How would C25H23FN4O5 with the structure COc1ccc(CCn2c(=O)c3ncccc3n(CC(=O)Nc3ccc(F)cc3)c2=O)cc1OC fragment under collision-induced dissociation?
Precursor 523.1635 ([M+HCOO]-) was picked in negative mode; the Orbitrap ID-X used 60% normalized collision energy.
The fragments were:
dominant (> 30 %): 326.1145 [C17H16N3O4-], 162.0305 [C7H4N3O2-]
intermediate (5–30 %): 366.1095 [C19H16N3O5-], 216.0410 [C10H6N3O3-], 215.0332, 202.0254 [C9H4N3O3-], 201.0175, 176.0462 [C8H6N3O2-], 148.0512 [C7H6N3O-], 146.0356 [C7H4N3O-], 133.0404, 110.0408 [C6H5FN-]
minor (≤ 5 %): 351.0859, 214.0254 [C10H4N3O3-], 161.0351 [C8H5N2O2-], 132.0325
